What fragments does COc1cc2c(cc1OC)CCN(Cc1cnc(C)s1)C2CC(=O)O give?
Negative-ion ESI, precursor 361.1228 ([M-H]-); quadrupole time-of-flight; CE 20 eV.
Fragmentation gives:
Mz = [361.1208,317.1344,178.0974,177.0897,162.0708,162.0664,147.0453];
i = [100,35,18,57,60,11,20];
